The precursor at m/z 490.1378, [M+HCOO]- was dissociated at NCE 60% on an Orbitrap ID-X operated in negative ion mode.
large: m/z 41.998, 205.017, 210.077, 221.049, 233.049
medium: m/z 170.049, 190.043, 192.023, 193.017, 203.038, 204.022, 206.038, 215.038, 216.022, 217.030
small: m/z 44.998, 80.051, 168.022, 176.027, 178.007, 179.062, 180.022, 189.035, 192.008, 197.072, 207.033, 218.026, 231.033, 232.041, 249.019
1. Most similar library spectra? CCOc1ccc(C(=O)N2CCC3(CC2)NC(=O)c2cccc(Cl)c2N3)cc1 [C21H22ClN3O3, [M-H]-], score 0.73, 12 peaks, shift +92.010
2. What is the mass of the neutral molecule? 445.1404
3. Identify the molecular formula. C22H24ClN3O5
4. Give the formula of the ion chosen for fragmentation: C23H25ClN3O7-
5. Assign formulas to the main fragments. 233.049 C12H10ClN2O-; 221.049 C11H10ClN2O-; 210.077 C10H12NO4-; 205.017 C10H6ClN2O-; 41.998 CNO-
6. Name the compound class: Piperidines
7. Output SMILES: C1(=O)NC2(CCN(C(=O)c3cc(OC)c(OC)c(OC)c3)CC2)Nc2cc(Cl)ccc21
8. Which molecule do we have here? 7'-CHLORO-1-(3,4,5-TRIMETHOXYBENZOYL)-3',4'-DIHYDRO-1'H-SPIRO[PIPERIDINE-4,2'-QUINAZOLIN]-4'-ONE
